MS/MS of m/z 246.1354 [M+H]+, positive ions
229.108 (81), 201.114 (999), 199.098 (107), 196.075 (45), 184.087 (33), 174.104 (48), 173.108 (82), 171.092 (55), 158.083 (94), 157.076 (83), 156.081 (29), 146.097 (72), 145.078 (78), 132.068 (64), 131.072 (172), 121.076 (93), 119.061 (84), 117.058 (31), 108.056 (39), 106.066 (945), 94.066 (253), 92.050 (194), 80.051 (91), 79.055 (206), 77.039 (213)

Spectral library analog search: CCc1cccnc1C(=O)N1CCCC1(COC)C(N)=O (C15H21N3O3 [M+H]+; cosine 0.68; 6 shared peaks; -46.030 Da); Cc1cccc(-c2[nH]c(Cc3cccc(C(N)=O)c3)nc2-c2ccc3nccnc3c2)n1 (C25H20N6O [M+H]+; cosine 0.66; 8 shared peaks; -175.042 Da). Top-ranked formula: C12H15N5O. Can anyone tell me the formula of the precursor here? C12H16N5O+. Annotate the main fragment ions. 201.114 C11H13N4+, 106.066 C7H8N+, 94.066 C6H8N+, 92.050 C6H6N+, 77.039 C6H5+. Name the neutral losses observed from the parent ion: CH3NO (formamide (or NH3 + CO)) to 201.114. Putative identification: 3-methyl-5-{[(5-methylpyridin-2-yl)methyl]amino}-1H-pyrazole-4-carboxamide. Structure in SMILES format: Cc1ccc(CNc2[nH]nc(C)c2C(N)=O)nc1. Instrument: Bruker timsTOF Pro 2. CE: 40 eV. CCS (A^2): 155.0.
